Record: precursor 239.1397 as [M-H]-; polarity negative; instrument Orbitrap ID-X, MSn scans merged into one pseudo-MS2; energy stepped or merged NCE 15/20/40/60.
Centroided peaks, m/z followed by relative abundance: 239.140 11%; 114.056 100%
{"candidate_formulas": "C10H22F2N2S (-0.8 ppm), C12H20N2O3 (-1.7 ppm), C7H21ClN6O (+1.8 ppm), C6H21N6O2P (+2.6 ppm)", "formula": "C12H20N2O3", "smiles": "O=C(O)C1CCCN1C(=O)NC1CCCCC1"}
